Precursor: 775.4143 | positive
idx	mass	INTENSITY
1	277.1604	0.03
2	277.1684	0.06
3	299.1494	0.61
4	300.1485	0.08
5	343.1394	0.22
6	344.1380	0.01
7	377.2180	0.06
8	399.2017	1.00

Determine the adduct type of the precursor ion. [2M+Na]+
Give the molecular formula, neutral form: C19H28N4O4
Inferred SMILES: CC1C(C(=O)Nc2cccc(NC(N)=O)c2)CCCN1C(=O)OC(C)(C)C
Library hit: tert-butyl (2R,3R)-3-{[3-(carbamoylamino)phenyl]carbamoyl}-2-methylpiperidine-1-carboxylate
Instrument: Bruker timsTOF Pro 2
Which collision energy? stepped 20/40/60 eV
CCS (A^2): 276.6
